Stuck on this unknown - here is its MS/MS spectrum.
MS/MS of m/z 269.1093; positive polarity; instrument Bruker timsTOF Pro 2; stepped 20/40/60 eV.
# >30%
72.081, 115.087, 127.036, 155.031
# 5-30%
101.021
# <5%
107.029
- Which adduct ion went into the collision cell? [M+H]+
- Formula: C13H14F2N2O2
- Substructures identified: urea, benzene ring, aryl fluoride
- Structure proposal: C=C(C)CNC(=O)NC1COc2cc(F)cc(F)c21
